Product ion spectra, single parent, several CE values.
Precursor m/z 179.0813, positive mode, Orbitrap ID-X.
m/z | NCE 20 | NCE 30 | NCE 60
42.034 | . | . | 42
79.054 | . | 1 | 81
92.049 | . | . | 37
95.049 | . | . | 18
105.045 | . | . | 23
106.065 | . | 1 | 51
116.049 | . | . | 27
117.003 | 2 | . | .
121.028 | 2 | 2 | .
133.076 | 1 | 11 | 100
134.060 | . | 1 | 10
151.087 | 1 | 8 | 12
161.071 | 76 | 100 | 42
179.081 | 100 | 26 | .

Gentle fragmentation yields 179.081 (C9H11N2O2+) as the main ion, while stronger fragmentation makes 133.076 (C8H9N2+) the main ion.
1. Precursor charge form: [M+H]+
2. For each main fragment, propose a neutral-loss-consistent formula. 161.071 C9H9N2O+, 151.087 C8H11N2O+, 134.060 C8H8NO+, 133.076 C8H9N2+, 116.049 C8H6N+, 106.065 C7H8N+, 105.045 C6H5N2+, 92.049 C6H6N+
3. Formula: C9H10N2O2
4. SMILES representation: Nc1ncc2c(c1C(=O)O)CCC2
